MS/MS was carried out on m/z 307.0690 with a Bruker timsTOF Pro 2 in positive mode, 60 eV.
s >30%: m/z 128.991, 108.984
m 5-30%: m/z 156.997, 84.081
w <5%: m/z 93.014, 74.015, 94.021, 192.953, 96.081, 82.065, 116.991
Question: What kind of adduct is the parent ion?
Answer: [M+H]+
Question: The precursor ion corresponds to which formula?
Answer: C12H17ClFN2O2S+
Question: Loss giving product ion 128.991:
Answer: C6H14N2O2S
Question: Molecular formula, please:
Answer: C12H16ClFN2O2S
Question: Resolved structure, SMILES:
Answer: NCC1CCCCN1S(=O)(=O)c1cccc(Cl)c1F
